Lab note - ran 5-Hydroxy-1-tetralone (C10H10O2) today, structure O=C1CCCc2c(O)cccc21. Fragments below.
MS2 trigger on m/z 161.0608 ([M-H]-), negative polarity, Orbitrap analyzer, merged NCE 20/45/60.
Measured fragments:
115.055 (3) (C9H7-)
118.042 (4) (C8H6O-)
119.050 (4) (C8H7O-)
133.066 (5) (C9H9O-)
145.029 (6) (C9H5O2-)
146.037 (24) (C9H6O2-)
159.045 (5)
161.061 (100) (C10H9O2-)
